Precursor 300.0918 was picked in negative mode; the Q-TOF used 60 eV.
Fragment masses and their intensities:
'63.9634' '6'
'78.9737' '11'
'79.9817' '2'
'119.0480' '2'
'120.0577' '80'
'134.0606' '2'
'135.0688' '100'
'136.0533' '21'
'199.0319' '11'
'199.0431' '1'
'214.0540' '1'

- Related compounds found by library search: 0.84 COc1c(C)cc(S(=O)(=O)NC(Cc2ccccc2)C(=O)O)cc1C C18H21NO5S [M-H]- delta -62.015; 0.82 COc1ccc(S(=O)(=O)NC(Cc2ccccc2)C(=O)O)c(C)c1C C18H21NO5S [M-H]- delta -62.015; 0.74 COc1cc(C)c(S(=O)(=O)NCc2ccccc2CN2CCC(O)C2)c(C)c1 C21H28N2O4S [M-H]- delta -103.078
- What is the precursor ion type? [M-H]-
- Composition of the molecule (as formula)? C13H19NO5S
- DBE: 5
- Title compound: 2-(4-methoxy-2,5-dimethylbenzenesulfonamido)-2-methylpropanoic acid
- Identify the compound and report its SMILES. Cc1cc(OC)c(C)cc1S(=O)(=O)NC(C)(C)C(=O)O
